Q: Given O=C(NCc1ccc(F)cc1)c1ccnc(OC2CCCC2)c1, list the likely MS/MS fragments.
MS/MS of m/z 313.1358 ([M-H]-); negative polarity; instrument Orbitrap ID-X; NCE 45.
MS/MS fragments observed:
41.9980 7
93.0213 29
94.0292 100
96.0084 5
120.0248 11
150.0352 7
245.0719 8
313.1347 5
